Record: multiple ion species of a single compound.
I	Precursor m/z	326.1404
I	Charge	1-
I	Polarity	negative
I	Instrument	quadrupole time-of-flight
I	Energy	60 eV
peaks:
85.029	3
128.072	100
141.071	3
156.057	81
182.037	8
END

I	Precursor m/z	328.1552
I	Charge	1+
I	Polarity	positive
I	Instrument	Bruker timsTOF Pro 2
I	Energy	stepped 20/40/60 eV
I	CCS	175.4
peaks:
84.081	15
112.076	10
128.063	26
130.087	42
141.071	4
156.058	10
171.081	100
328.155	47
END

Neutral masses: 327.1477 from 326.1404 as [M-H]-; 327.1479 from 328.1552 as [M+H]+.
FORMULA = C19H21NO4
FRAGMENTS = from the [M+H]+ precursor, 171.081 C12H11O+; 130.087 C6H12NO2+; 128.063 C10H8+; 112.076 C6H10NO+; 84.081 C5H10N+
SMILES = COc1ccc2cccc(CC(=O)N3CCC(C)(C(=O)O)C3)c2c1
